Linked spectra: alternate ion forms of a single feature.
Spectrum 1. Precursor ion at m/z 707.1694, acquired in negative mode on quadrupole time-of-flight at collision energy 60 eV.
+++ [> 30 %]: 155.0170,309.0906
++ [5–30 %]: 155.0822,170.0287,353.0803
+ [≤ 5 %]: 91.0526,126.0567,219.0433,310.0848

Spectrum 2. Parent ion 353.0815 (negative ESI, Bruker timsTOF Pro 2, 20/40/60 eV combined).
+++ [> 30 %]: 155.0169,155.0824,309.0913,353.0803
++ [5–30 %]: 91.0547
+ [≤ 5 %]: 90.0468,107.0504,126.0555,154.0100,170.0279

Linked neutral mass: 354.0883 from 707.1694 as [2M-H]-, 354.0888 from 353.0815 as [M-H]-
Formula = C15H18N2O6S
Fragments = from the [M-H]- precursor, 309.0913 C14H17N2O4S-; 170.0279 C7H8NO2S-; 155.0824 C7H11N2O2-; 155.0169 C7H7O2S-; 91.0547 C7H7-
Smiles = Cc1cc(S(=O)(=O)N2CCC3OCC(=O)NC3C2)ccc1C(=O)O
